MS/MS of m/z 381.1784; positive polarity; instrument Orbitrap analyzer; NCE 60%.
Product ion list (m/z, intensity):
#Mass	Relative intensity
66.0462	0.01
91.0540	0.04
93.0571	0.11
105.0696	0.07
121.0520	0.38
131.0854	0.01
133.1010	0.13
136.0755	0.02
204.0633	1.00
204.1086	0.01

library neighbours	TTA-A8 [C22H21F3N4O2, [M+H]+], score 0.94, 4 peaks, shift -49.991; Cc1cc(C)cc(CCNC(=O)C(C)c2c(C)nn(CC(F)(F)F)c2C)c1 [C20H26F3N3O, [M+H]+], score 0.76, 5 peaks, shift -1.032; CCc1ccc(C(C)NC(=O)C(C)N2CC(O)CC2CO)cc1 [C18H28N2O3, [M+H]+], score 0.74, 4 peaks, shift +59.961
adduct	[M+H]+
formula	C20H23F3N2O2
diagnostic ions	91.0540 = benzyl/tropylium
smiles	CC(C)c1ccc(CC(=O)NC(C)c2ccc(OCC(F)(F)F)cn2)cc1
